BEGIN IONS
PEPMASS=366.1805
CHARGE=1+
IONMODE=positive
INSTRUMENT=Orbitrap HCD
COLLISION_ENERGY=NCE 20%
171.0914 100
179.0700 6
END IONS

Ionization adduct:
[M+H]+
Determine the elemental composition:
C21H23N3O3
Anyone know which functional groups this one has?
ester; methoxy; secondary amine; benzene ring; imidazole
Connectivity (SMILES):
COC(=O)c1cc(CNC(C)c2ncc(-c3ccccc3)[nH]2)ccc1OC
